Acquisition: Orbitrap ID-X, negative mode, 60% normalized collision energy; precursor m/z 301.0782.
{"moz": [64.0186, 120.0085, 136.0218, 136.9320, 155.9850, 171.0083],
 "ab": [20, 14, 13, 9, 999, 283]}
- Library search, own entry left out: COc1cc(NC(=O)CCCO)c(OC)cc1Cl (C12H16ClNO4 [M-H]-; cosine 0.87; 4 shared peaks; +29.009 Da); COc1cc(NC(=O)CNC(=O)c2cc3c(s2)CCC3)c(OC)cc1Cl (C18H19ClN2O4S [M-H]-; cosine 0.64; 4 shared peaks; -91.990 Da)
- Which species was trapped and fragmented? [M-H]-
- What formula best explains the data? C13H19ClN2O2S
- formula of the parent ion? C13H18ClN2O2S-
- What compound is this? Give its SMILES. COc1cc(NC(=S)NCC(C)C)c(OC)cc1Cl
